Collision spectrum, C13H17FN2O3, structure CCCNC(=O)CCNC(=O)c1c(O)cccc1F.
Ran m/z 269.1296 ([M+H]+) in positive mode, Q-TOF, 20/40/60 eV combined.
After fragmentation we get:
[83.029/15 C5H4F+; 111.024/4 C6H4FO+; 114.092/13 C6H12NO+; 131.118/25 C6H15N2O+; 139.020/100 C7H4FO2+; 156.046/3 C7H7FNO2+; 168.046/16 C8H7FNO2+; 210.057/31 C10H9FNO3+; 269.131/3 C13H18FN2O3+]
Ion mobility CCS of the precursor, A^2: 162.3
